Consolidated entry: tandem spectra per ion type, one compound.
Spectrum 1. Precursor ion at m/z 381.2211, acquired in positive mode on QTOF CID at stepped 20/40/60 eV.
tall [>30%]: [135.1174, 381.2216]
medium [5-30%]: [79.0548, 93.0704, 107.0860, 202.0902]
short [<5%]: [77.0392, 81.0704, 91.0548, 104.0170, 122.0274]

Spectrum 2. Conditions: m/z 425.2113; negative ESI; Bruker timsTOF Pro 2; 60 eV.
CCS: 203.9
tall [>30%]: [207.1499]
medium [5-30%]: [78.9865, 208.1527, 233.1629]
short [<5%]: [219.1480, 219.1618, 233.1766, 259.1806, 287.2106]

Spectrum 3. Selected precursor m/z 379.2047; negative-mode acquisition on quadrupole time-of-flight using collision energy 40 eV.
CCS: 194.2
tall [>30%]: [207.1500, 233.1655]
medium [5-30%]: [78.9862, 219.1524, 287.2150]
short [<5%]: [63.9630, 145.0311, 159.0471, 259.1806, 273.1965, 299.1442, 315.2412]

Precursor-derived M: 380.2138 from 381.2211 as [M+H]+, 380.2131 from 425.2113 as [M+HCOO]-, 380.2120 from 379.2047 as [M-H]-.
1. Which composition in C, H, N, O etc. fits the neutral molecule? C20H32N2O3S
2. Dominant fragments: from the [M+HCOO]- precursor, 207.1499 C12H19N2O-; 78.9865 CH3O2S-
3. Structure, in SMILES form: O=C(CN1CCS(=O)(=O)CC1C1CCC1)NC1C2CC3CC(C2)CC1C3
